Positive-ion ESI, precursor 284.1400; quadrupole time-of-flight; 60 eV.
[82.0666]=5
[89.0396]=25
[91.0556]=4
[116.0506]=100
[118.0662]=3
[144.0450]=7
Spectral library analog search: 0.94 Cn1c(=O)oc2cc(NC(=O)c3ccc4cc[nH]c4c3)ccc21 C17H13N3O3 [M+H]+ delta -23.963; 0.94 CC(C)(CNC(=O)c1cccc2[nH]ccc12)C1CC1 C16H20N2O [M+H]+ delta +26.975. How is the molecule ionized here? [M+H]+. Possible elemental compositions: C16H17N3O2 (+2.3 ppm), C13H21ClF3N (+4.5 ppm), C11H17F4N3O (+6.9 ppm), C11H23FNO4P (-7.6 ppm), C9H14FN9O (+7.7 ppm); 20 CHNOPSFCl formulas within 10 ppm. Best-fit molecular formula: C16H17N3O2. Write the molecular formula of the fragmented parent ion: C16H18N3O2+. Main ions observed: 144.0450 C9H6NO+, 118.0662 C8H8N+, 116.0506 C8H6N+, 82.0666 C5H8N+. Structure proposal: Cc1noc(C)c1CCNC(=O)c1cccc2[nH]ccc12.
